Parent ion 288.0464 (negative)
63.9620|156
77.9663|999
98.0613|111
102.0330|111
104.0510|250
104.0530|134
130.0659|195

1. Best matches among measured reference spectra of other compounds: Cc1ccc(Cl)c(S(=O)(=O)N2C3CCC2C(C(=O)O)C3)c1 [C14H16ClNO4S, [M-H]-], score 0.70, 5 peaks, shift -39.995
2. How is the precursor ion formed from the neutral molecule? [M-H]-
3. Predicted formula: C12H16ClNO3S
4. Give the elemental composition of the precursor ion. C12H15ClNO3S-
5. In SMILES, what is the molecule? Cc1ccc(Cl)c(S(=O)(=O)NC2CC(CO)C2)c1
6. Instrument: Bruker timsTOF Pro 2
7. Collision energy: 60 eV
8. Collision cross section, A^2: 162.8
